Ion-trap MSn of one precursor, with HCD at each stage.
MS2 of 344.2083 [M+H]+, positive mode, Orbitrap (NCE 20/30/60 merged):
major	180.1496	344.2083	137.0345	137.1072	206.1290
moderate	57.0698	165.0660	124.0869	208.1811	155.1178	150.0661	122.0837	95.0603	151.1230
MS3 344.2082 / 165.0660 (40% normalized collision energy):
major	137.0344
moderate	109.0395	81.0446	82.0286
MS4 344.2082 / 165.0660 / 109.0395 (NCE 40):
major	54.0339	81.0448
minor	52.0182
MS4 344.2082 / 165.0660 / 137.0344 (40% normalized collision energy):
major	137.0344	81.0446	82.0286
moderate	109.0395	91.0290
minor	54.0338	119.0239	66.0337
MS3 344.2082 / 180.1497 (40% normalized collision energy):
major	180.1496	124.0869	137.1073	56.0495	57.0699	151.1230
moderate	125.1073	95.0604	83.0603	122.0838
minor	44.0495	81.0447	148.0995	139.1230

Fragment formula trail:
C18H26N5O2+, minus C10H17N3 gives C8H9N2O2+, minus C3H4O gives C5H5N2O+
C18H26N5O2+, minus C10H17N3 gives C8H9N2O2+, minus C2H4 gives C6H5N2O2+
C18H26N5O2+, minus C8H8N2O2 gives C10H18N3+
Formula: C18H25N5O2
Smiles: CCOc1ncccc1NC(=O)N1CCn2nc(C(C)(C)C)cc2C1
